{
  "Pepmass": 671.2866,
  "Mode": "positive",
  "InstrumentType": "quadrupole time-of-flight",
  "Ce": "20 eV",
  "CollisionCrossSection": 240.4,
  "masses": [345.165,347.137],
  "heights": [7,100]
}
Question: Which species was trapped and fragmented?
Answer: [2M+Na]+
Question: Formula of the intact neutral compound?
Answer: C16H21FN2O4
Question: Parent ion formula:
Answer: C32H42F2N4NaO8+
